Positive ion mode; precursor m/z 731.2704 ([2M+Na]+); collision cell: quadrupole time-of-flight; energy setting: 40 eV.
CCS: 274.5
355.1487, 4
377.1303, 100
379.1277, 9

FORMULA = C20H22N2O2S
PRECURSOR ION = C40H44N4NaO4S2+
RDBE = 11
